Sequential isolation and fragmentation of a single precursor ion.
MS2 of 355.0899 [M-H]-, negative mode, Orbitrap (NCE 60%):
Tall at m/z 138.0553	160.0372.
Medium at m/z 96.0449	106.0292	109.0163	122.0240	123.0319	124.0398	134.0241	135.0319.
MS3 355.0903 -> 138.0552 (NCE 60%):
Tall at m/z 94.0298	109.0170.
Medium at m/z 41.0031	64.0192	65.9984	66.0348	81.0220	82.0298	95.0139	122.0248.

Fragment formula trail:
C16H14F3N2O4- -(C9H6F3NO2)-> C7H8NO2-
- MolecularFormula: C16H15F3N2O4
- Predicted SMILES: COc1cn(CC(=O)Nc2cccc(C(F)(F)F)c2)c(CO)cc1=O
